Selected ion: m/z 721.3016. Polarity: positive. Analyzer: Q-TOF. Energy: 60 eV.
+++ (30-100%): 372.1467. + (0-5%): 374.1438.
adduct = [2M+Na]+
neutral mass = 349.1557
formula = C18H24ClN3O2
